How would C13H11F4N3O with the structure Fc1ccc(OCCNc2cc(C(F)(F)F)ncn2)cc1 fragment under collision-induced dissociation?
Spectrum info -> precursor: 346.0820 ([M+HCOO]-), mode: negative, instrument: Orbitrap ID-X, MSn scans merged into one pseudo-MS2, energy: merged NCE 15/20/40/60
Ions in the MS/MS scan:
mz_array = np.array([41.0031, 49.0082, 63.0239, 91.0189, 111.0250, 300.0765])
intensity_array = np.array([158, 36, 44, 156, 1000, 326])
ann = ["C2HO-", "", "C5H3-", "C6H3O-", "C6H4FO-", "C13H10F4N3O-"]
